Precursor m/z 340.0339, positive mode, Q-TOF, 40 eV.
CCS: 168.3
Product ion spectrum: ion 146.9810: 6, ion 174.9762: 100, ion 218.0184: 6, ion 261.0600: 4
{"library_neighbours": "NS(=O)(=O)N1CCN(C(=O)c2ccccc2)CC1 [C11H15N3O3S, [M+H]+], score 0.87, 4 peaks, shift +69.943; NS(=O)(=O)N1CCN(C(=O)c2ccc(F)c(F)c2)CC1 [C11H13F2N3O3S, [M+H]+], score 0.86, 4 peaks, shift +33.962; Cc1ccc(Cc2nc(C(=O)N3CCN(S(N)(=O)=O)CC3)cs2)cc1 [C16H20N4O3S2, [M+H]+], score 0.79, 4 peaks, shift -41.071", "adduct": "[M+H]+", "candidate_formulas": "C14H6ClN7O2 (-1.6 ppm), C11H12ClF2N3O3S (+3.0 ppm), C17H7F2N3OS (-3.4 ppm), C8H19Cl2N3O3S2 (+6.3 ppm), C14H8F3N3O2S (-6.8 ppm); 109 CHNOPSFCl formulas within 10 ppm", "formula": "C11H12ClF2N3O3S", "fragments": "261.0600 C11H12ClF2N2O+, 174.9762 C7H2ClF2O+, 146.9810 C6H2ClF2+", "smiles": "NS(=O)(=O)N1CCN(C(=O)c2cc(F)c(Cl)cc2F)CC1"}
